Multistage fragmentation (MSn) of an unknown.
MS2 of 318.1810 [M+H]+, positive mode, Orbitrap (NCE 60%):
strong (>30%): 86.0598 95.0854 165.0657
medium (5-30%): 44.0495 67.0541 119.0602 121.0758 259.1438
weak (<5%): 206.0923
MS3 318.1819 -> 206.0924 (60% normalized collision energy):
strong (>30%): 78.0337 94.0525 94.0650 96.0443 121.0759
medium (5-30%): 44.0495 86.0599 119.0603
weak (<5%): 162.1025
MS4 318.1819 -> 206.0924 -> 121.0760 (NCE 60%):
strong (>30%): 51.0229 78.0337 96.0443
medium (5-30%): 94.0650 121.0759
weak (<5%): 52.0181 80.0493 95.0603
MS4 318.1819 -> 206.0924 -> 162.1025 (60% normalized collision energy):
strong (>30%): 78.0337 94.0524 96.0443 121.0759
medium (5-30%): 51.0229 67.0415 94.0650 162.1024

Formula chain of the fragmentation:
C17H24N3O3+ -(C7H12O)-> C10H12N3O2+ -(C3H3NO2)-> C7H9N2+
C17H24N3O3+ -(C7H12O)-> C10H12N3O2+ -(CO2)-> C9H12N3+
{"formula": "C17H23N3O3", "smiles": "CC(=O)N1CCN(c2cccc(C(=O)O)n2)CC12CCCCC2"}
